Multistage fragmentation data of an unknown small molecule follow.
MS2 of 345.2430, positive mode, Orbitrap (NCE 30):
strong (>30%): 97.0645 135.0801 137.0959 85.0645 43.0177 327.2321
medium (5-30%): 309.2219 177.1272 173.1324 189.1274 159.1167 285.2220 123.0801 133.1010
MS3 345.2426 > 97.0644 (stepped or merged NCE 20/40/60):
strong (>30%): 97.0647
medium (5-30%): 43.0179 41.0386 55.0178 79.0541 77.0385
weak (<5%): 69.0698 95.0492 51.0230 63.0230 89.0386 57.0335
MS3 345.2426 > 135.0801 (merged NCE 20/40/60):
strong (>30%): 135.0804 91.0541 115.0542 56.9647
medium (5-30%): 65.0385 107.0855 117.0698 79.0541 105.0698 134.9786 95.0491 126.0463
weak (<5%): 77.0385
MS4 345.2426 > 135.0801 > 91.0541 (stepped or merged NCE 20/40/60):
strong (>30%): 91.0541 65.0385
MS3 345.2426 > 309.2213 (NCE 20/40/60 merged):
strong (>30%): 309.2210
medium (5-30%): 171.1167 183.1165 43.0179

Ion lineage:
C22H33O3+ -(C16H24O2)-> C6H9O+
C22H33O3+ -(C13H22O2)-> C9H11O+ -(C2H4O)-> C7H7+
C22H33O3+ -(H4O2)-> C22H29O+
1. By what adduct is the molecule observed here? [M+H]+
2. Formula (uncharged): C22H32O3
3. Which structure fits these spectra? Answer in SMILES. CC(=O)C1CCC2C3CC(C)C4=CC(=O)CCC4(C)C3C(O)CC12C
4. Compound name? medrysone
